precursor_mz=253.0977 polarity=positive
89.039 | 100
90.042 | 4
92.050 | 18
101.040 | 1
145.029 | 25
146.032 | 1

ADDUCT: [M+H]+
CANDIDATE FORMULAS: C10H15F3N2S (-1.5 ppm), C15H12N2O2 (+2.2 ppm), C12H16ClF3 (+4.6 ppm), C14H17ClO2 (-5.1 ppm), C10H13ClN6 (+5.6 ppm); 19 CHNOPSFCl formulas within 10 ppm
FORMULA: C15H12N2O2
SMILES: Cc1ccc(NC(=O)c2cc3ccccc3o2)nc1
NAME: N-(5-methylpyridin-2-yl)-1-benzofuran-2-carboxamide
INSTRUMENT: Bruker timsTOF Pro 2
COLLISION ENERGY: 60 eV
CCS: 155.9
